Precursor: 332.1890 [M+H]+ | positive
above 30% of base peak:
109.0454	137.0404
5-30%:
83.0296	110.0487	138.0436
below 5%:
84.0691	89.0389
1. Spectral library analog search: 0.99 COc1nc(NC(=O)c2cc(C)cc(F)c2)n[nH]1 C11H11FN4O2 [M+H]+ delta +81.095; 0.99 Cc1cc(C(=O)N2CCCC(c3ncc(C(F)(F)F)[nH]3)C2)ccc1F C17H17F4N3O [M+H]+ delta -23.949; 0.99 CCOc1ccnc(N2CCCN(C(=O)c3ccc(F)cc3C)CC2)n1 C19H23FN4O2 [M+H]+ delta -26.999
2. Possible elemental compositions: C19H26ClN3 (+0.6 ppm), C17H22FN5O (+2.7 ppm), C17H25N5S (-4.1 ppm), C12H22F5N5 (+6.6 ppm), C14H26FN5OS (-7.5 ppm); 24 CHNOPSFCl formulas within 10 ppm
3. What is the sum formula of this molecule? C17H22FN5O
4. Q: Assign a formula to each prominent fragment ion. 137.0404 C8H6FO+; 109.0454 C7H6F+
5. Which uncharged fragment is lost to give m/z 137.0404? C9H17N5
6. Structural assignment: CCc1nc(CN2CCN(C(=O)c3ccc(C)c(F)c3)CC2)n[nH]1
7. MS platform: Bruker timsTOF Pro 2
8. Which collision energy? 60 eV
9. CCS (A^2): 186.7
